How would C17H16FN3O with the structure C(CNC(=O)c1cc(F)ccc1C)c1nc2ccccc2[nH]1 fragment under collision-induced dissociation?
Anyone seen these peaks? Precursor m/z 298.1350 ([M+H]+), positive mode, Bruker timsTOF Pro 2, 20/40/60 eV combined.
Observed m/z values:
298.135 430 C17H17FN3O+
280.125 45 C17H15FN3+
145.077 999
137.041 203 C8H6FO+
109.046 257 C7H6F+
92.051 75
83.031 45
CCS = 171.5
